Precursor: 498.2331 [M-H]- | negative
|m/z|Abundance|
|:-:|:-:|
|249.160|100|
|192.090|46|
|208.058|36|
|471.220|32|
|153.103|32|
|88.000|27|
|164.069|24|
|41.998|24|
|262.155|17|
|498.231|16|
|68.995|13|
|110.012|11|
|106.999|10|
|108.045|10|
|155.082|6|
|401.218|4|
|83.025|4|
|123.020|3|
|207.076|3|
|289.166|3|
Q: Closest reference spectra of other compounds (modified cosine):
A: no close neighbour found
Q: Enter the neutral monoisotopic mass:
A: 499.2406
Q: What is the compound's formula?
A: C23H32F3N5O4
Q: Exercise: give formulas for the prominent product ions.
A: 471.220 C22H30F3N4O4-; 249.160 C14H21N2O2-; 164.069 C7H9F3N-; 153.103 C8H13N2O-; 41.998 CNO-
Q: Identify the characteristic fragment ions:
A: 41.998 = cyanate
Q: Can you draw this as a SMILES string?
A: CC(C)(C)C(NC(=O)C(F)(F)F)C(=O)N1CC2C(C1C(=O)NC(C#N)CC1CCNC1=O)C2(C)C
Q: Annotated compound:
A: Nirmatrelvir
Q: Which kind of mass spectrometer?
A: Orbitrap ID-X, MSn scans merged into one pseudo-MS2
Q: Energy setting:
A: stepped or merged NCE 20/30/40/60
